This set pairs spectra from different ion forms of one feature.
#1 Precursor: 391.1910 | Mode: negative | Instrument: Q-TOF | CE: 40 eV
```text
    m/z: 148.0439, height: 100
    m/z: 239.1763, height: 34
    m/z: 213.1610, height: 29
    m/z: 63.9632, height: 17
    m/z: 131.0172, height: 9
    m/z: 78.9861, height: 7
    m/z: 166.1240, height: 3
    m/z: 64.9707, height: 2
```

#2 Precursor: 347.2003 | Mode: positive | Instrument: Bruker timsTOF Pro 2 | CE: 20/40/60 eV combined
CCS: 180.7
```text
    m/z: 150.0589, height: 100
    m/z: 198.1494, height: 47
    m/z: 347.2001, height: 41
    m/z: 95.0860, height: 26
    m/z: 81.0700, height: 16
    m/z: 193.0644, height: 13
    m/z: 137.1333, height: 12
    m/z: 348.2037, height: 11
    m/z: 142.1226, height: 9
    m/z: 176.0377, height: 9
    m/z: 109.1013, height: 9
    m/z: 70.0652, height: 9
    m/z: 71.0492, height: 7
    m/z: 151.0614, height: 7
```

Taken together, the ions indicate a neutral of 346.1928 from 391.1910 as [M+HCOO]-; 346.1930 from 347.2003 as [M+H]+.
- What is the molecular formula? C16H30N2O4S
- Note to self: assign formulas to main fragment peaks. from the [M+HCOO]- precursor, 239.1763 C13H23N2O2-, 213.1610 C11H21N2O2-, 148.0439 C5H10NO2S-, 131.0172 C5H7O2S-, 63.9632 O2S-
- Connectivity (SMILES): CCC(CC)C1CC(NC(=O)N2CCS(=O)(=O)CC2C)CCO1
- Which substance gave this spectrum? 3-methyl-1,1-dioxo-N-[2-(pentan-3-yl)oxan-4-yl]-1lambda6-thiomorpholine-4-carboxamide
